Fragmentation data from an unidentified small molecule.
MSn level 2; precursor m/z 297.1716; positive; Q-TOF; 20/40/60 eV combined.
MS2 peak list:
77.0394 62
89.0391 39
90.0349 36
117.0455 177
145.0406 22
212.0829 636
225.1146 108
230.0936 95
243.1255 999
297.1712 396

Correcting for [M+H]+, the parent compound comes out at 297.1716 - 1.0073 = 296.1643 Da.
We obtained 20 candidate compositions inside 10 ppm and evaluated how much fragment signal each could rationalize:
C9H22ClFN8 +1.1 ppm, 76%
C17H20N4O +2.1 ppm, 96%
C9H24N6O3S +4.3 ppm, 80%
Top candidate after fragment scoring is C17H20N4O at +2.1 ppm with RDBE 10.
So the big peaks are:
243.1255 C13H15N4O+, loss of C4H6
225.1146 C13H13N4+, loss of C4H8O
212.0829 C12H10N3O+, loss of C5H11N
77.0394 C6H5+, loss of C11H16N4O; phenyl
Product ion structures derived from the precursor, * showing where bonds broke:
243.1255 *N(C)C(=O)c1nc(C2CC2)n(-c2ccccc2)n1
212.0829 *C(=O)c1nc(C2CC2)n(-c2ccccc2)n1
77.0394 *c1ccccc1
Candidate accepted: CN(CC1CC1)C(=O)c1nc(C2CC2)n(-c2ccccc2)n1, C17H20N4O.
